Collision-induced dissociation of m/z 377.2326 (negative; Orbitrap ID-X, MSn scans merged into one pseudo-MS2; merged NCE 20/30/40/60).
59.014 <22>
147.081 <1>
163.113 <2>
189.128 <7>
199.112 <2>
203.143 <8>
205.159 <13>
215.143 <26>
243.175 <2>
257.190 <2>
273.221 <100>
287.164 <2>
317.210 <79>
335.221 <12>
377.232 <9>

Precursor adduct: [M-H]-. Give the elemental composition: C22H34O5. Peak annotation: 317.210 C20H29O3-; 273.221 C19H29O-; 215.143 C15H19O-; 205.159 C14H21O-; 59.014 C2H3O2-. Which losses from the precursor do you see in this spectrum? C2H4O2 (acetic acid) to 317.210. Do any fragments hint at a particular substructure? 59.014 = acetate or sugar cross-ring ion. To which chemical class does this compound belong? Lipids and lipid-like molecules > Prenol lipids > Diterpenoids. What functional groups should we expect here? carboxylic acid; ester; ketone. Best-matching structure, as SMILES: CC1(C)CCCC2(C)C(CCC(C)CC(=O)O)=C(C)C(=O)C(OC(C)=O)C12.
